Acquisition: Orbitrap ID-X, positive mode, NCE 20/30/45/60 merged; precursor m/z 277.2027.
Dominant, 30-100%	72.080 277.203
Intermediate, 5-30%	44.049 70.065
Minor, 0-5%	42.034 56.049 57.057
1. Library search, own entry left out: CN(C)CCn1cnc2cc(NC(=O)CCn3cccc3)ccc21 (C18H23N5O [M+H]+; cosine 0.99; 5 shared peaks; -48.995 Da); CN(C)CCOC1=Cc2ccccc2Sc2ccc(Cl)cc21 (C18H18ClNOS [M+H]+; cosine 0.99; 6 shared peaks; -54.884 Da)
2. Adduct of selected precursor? [M+H]+
3. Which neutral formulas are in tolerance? C15H24N4O (+1.5 ppm), C12H25FN4O2 (-2.6 ppm), C15H32S2 (+3.2 ppm), C13H29N2O2P (-4.5 ppm)
4. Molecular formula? C15H24N4O
5. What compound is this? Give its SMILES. CN(C)CCn1ccc(NC(=O)C2CC23CCCC3)n1
